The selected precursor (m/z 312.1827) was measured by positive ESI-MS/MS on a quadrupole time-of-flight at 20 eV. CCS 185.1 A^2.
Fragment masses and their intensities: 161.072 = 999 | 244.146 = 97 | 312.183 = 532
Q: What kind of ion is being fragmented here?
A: [M+H]+
Q: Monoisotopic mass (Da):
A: 311.1746
Q: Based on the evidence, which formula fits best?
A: C17H21N5O
Q: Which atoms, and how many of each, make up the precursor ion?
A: C17H22N5O+
Q: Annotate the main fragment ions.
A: 244.146 C14H18N3O+, 161.072 C9H9N2O+
Q: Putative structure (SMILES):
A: O=C(c1ccc(NC2CC2)nc1)N1CCC(n2ccnc2)CC1
